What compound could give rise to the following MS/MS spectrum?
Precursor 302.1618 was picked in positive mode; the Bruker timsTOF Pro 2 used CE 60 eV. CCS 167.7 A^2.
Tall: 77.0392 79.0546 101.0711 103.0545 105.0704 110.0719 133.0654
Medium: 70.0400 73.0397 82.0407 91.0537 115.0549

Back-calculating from [M+H]+, 302.1618 - 1.0073 yields a neutral mass of 301.1545 Da.
22 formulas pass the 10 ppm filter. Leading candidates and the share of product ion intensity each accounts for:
C15H19N5O2 +2.2 ppm, 100%
C10H20ClN9 +5.0 ppm, 94%
C10H17F2N9 -9.9 ppm, 100%
No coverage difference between C15H19N5O2 and C10H17F2N9 was observed; formula = C15H19N5O2 (+2.2 ppm, RDBE 9).
Product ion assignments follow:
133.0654 C9H9O+, loss of C6H11N5O
115.0549 C9H7+, loss of C6H13N5O2
110.0719 C5H8N3+, loss of C10H12N2O2
105.0704 C8H9+, loss of C7H11N5O2
103.0545 C8H7+, loss of C7H13N5O2
101.0711 C4H9N2O+, loss of C11H11N3O
91.0537 C7H7+, loss of C8H13N5O2; benzyl/tropylium
79.0546 C6H7+, loss of C9H13N5O2
77.0392 C6H5+, loss of C9H15N5O2; phenyl
Bond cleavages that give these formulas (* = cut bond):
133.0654 *C1c2ccccc2CC1O
115.0549 *C1Cc2ccccc2C1*
110.0719 *CCCn1cncn1
101.0711 *CCCNC(=O)N*
Answer: C15H19N5O2, n1cnn(CCCNC(=O)NC2c3ccccc3CC2O)c1
